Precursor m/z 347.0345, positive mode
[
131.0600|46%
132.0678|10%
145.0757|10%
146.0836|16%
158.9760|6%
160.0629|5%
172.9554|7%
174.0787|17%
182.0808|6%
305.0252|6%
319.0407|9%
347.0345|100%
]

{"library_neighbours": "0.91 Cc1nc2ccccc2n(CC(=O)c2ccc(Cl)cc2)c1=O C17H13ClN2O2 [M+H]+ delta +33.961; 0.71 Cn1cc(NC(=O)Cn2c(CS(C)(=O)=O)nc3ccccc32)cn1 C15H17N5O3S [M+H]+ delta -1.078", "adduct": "[M+H]+", "formula": "C17H12Cl2N2O2", "groups": "ketone, benzene ring, aryl chloride", "name": "1-(3,4-dichlorophenyl)-2-[(3-methyl-2-quinoxalinyl)oxy]ethanone", "smiles": "Cc1nc2ccccc2nc1OCC(=O)c1ccc(Cl)c(Cl)c1", "instrument": "Orbitrap ID-X", "collision_energy": "NCE 20/45/60 merged"}
